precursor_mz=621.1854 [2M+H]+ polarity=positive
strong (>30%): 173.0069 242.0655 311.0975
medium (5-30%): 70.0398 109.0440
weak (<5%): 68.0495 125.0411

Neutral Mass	310.0900
Formula	C13H15FN4O2S
Fragments	311.0975 C13H16FN4O2S+, 173.0069 C7H6FO2S+, 109.0440 C7H6F+, 70.0398 C2H4N3+, 68.0495 C4H6N+
Groups	sulfonamide, benzene ring, pyrrolidine, aryl fluoride
Smiles	Cc1ccc(F)c(S(=O)(=O)N2CCC(n3cncn3)C2)c1
Instrument	Bruker timsTOF Pro 2
Collision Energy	60 eV
Ccs	234.5
